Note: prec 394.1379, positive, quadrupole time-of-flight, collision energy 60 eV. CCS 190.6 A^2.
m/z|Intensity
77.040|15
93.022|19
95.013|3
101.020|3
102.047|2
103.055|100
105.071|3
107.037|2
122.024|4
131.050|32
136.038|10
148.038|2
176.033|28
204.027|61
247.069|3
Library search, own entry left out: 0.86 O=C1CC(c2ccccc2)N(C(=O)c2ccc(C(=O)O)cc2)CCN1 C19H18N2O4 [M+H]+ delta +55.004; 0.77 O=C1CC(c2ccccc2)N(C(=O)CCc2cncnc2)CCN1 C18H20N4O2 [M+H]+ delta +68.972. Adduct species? [M+H]+. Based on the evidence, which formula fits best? C19H18F3N3O3. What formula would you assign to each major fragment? 247.069 C10H10F3N2O2+, 204.027 C8H5F3NO2+, 176.033 C7H5F3NO+, 122.024 C6H4NO2+. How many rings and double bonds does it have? 11. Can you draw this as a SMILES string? C1CN(C(=O)c2ccc(OCC(F)(F)F)nc2)C(c2ccccc2)CC(=O)N1.
